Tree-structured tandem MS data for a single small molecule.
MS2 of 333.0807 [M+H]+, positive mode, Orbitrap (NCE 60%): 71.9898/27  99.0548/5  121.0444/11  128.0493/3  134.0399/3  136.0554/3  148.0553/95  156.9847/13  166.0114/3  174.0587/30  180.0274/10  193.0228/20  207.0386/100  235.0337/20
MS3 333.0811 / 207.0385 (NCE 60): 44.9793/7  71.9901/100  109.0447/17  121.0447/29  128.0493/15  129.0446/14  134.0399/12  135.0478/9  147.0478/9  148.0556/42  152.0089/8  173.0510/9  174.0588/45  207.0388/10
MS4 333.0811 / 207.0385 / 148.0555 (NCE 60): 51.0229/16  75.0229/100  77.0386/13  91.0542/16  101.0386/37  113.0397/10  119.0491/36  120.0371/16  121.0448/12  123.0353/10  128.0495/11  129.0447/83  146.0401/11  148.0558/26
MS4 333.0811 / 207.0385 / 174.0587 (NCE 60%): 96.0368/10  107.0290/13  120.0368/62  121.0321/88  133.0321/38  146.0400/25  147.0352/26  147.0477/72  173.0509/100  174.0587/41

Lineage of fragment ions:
C15H14FN4O2S+, minus C5H6N2O2 gives C10H8FN2S+, minus CHNS gives C9H7FN+
C15H14FN4O2S+, minus C5H6N2O2 gives C10H8FN2S+, minus HS gives C10H7FN2+
FORMULA: C15H13FN4O2S
SMILES: Cc1cc(NC(=O)CSc2nccn2-c2ccc(F)cc2)no1
